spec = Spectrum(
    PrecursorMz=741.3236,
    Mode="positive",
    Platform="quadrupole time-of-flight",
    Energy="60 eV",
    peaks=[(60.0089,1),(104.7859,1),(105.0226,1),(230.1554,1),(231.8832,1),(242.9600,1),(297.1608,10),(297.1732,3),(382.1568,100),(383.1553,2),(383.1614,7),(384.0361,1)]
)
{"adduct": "[2M+Na]+", "formula": "C19H25N3O2S", "smiles": "COc1ccc(C2CCCN2C(=O)CNC(C)(C)c2nccs2)cc1"}
